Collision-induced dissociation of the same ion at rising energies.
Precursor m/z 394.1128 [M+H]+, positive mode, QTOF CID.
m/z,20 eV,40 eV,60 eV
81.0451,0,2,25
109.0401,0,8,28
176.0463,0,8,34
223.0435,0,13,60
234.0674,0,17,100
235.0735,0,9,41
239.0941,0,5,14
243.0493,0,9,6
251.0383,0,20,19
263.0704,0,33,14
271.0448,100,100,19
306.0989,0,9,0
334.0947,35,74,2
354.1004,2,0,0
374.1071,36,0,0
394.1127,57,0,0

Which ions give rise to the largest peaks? 374.1071 C17H14F2N5O3+, 334.0947 C17H12N5O3+, 271.0448 C10H6F3N4O2+, 109.0401 C5H5N2O+, 81.0451 C4H5N2+. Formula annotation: C17H14F3N5O3. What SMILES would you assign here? n1cc(C(=O)Nc2cc(C)ccc2O)c(C(F)(F)F)n1-c1ccc(OC)nn1.
